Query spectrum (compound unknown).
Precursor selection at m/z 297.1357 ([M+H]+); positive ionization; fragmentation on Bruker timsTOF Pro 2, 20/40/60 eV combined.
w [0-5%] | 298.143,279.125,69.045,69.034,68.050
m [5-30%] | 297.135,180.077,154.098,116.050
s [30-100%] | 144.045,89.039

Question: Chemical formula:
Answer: C16H16N4O2
Question: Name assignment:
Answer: N-[(1S,2R,3R)-3-hydroxy-2-(1H-pyrazol-1-yl)cyclobutyl]-1H-indole-2-carboxamide
Question: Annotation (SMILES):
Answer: O=C(NC1CC(O)C1n1cccn1)c1cc2ccccc2[nH]1
